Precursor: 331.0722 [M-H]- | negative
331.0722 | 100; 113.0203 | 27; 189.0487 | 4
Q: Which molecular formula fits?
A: C17H14F2N2OS
Q: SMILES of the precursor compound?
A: N(C(=O)c1c(F)cccc1F)c1sc2c(c1C#N)CC(C)CC2
Q: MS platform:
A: Orbitrap ID-X
Q: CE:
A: NCE 20
